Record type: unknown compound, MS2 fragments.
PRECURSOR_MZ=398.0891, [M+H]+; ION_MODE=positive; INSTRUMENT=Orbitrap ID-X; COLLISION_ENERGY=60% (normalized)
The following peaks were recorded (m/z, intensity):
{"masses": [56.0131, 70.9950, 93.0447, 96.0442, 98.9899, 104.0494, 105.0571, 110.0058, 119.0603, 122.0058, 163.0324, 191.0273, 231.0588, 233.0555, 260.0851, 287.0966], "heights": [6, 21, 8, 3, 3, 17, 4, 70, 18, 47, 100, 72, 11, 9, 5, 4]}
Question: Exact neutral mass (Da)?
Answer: 397.0820
Question: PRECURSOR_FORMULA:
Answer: C16H15F3N5O2S+
Question: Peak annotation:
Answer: 231.0588 C12H11N2OS+; 191.0273 C9H7N2OS+; 163.0324 C8H7N2S+; 110.0058 C5H4NS+; 93.0447 C5H5N2+
Question: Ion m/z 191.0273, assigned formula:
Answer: C9H7N2OS+
Question: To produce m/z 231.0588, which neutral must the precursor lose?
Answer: C4H4F3N3O
Question: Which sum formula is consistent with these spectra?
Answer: C16H14F3N5O2S
Question: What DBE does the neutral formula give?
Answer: 11
Question: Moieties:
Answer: amide; pyrrolidine; thiazole; trifluoromethyl
Question: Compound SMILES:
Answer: C(=O)(c1sc(-n2cccc2)nc1C)N1CCC(c2noc(C(F)(F)F)n2)C1
